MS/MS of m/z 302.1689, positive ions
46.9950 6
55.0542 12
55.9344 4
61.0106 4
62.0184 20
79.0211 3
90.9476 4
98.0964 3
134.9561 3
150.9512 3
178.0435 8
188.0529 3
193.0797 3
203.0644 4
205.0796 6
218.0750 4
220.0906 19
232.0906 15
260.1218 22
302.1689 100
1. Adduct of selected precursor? [M+H]+
2. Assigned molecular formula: C17H23N3S
3. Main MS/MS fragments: 260.1218 C14H18N3S+; 232.0906 C12H14N3S+; 220.0906 C11H14N3S+; 178.0435 C8H8N3S+; 55.0542 C4H7+
4. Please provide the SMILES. CC1CCc2c(sc3ncnc(N4CCCCCC4)c23)C1
5. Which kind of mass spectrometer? Orbitrap ID-X
6. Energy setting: NCE 60%
